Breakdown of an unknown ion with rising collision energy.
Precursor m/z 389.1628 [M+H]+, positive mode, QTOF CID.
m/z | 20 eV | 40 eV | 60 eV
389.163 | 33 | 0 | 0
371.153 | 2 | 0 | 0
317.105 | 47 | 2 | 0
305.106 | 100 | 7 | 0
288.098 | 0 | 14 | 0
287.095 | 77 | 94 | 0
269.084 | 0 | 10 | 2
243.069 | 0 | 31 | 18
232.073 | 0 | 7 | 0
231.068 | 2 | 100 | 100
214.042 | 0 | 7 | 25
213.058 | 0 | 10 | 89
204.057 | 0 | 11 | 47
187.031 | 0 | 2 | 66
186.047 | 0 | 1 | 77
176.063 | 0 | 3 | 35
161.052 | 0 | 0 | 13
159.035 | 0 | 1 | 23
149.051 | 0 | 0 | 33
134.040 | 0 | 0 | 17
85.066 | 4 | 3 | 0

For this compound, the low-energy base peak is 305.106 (C14H14FN4O3+) and the high-energy base peak is 231.068 (C11H8FN4O+).
FORMULA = C19H21FN4O4
SMILES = O=c1c2cnn(-c3ccc(F)cc3)c2ncn1CC(O)COC1CCOCC1
